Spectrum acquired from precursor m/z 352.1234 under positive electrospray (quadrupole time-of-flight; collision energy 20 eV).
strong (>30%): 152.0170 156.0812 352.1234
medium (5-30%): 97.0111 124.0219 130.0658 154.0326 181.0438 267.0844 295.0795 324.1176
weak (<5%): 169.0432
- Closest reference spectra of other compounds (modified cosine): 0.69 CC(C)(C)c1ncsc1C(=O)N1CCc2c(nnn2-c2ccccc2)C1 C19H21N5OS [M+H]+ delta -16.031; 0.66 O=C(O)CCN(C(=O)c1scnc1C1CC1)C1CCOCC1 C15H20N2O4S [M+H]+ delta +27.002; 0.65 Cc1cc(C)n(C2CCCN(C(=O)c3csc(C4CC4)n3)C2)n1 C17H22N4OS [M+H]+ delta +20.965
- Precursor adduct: [M+H]+
- Mass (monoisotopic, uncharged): 351.1154
- Formulas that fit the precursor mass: C18H17N5OS (+2.1 ppm), C10H18F5N5OS (+2.6 ppm), C14H22FNO6S (+2.7 ppm), C12H24F3NO3S2 (+3.3 ppm); 80 CHNOPSFCl formulas within 10 ppm
- Formula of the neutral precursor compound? C18H17N5OS
- Assign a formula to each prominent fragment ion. 181.0438 C8H9N2OS+; 169.0432 C7H9N2OS+; 154.0326 C7H8NOS+; 152.0170 C7H6NOS+; 124.0219 C6H6NS+
- Identified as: 4-cyclopropyl-5-{1-phenyl-1H,4H,5H,6H,7H-[1,2,3]triazolo[4,5-c]pyridine-5-carbonyl}-1,3-thiazole
- What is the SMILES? O=C(c1scnc1C1CC1)N1CCc2c(nnn2-c2ccccc2)C1
